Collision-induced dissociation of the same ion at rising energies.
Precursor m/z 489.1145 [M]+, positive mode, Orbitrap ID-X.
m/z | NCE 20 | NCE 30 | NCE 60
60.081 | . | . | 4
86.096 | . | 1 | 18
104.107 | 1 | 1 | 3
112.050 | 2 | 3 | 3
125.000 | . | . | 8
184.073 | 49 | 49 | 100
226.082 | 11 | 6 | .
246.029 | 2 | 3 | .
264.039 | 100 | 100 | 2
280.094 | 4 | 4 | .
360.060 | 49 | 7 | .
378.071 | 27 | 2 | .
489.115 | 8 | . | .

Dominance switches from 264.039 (C5H16NO7P2+) to 184.073 (C5H15NO4P+) across the collision energy range.
1. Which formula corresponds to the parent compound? C14H27N4O11P2+
2. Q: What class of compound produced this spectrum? Pyrimidine nucleotides / Pyrimidine ribonucleotides
3. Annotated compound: CDP-choline
4. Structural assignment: C[N+](C)(C)CCOP(=O)(O)OP(=O)(O)OCC1OC(n2ccc(N)nc2=O)C(O)C1O
